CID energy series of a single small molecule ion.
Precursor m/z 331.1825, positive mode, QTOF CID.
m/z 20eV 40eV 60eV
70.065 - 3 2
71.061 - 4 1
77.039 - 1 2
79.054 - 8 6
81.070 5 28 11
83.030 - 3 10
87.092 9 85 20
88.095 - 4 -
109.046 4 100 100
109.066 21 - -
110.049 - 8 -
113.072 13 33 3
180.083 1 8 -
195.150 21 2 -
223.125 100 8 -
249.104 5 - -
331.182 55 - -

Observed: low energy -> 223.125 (C12H16FN2O+) base peak; high energy -> 109.046 (C7H6F+) base peak.
{"adduct": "[M+H-H2O]+", "fragments": "223.125 C12H16FN2O+, 195.150 C11H19N2O+, 113.072 C5H9N2O+, 109.046 C7H6F+, 87.092 C4H11N2+, 81.070 C6H9+", "formula": "C19H25FN2O3", "smiles": "O=C(Cc1ccc(F)cc1)N1CCN(C(=O)CC2(O)CCCC2)CC1", "name": "1-{4-[2-(4-fluorophenyl)acetyl]piperazin-1-yl}-2-(1-hydroxycyclopentyl)ethan-1-one"}
